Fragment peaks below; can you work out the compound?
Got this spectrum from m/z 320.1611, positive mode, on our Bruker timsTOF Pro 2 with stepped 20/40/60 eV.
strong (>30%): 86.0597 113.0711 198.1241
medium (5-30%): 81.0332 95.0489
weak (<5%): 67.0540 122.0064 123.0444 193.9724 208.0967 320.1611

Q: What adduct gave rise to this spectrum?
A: [M+H]+
Q: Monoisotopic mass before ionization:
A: 319.1532
Q: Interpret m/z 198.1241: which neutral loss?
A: C7H6O2
Q: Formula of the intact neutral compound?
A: C16H21N3O4
Q: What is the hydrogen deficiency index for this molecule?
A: 8
Q: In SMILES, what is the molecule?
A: CC(C)c1nnc(C2COCCN2C(=O)CCc2ccoc2)o1
